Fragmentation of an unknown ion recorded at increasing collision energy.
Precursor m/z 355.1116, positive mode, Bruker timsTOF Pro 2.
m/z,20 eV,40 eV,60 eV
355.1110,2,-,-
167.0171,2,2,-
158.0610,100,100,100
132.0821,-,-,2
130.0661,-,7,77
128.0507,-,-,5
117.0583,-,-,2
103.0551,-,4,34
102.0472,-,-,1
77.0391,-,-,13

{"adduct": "[M+H]+", "fragments": "158.0610 C10H8NO+; 130.0661 C9H8N+; 103.0551 C8H7+; 77.0391 C6H5+", "formula": "C19H18N2O3S", "smiles": "Cc1[nH]c2ccccc2c1C(=O)N(C)C1CS(=O)(=O)c2ccccc21"}
